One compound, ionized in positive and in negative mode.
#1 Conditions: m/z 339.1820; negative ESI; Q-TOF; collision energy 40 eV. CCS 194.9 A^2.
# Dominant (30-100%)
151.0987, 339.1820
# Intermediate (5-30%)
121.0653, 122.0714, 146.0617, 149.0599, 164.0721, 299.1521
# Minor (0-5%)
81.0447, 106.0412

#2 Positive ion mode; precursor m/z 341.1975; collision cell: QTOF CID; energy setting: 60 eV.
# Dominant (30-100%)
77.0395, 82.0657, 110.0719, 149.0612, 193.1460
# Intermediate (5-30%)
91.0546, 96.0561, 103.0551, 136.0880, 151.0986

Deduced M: 340.1893 from 339.1820 as [M-H]-, 340.1902 from 341.1975 as [M+H]+.
{"formula": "C19H24N4O2", "fragments": "from the [M-H]- precursor, 299.1521 C16H19N4O2-; 164.0721 C9H10NO2-; 151.0987 C7H11N4-; 122.0714 C6H8N3-; 121.0653 C8H9O-", "smiles": "CCc1ccc(O)c(C(=O)N2CCC(c3nncn3C3CC3)CC2)c1"}
